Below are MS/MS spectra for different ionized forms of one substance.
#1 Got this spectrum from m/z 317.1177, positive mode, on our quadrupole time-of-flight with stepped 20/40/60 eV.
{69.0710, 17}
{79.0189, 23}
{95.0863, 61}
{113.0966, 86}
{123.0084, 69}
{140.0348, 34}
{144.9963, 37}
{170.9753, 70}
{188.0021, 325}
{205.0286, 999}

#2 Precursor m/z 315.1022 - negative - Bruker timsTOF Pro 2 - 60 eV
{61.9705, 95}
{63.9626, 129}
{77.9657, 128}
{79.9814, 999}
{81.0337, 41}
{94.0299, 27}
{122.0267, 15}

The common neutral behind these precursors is 316.1104 from 317.1177 as [M+H]+, 316.1095 from 315.1022 as [M-H]-.
Q: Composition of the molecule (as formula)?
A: C13H20N2O5S
Q: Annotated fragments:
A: from the [M-H]- precursor, 81.0337 C5H5O-; 79.9814 H2NO2S-; 77.9657 NO2S-; 63.9626 O2S-; 61.9705 NOS-
Q: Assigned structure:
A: CCC1(NC(=O)c2cc(S(N)(=O)=O)c(C)o2)CCOCC1
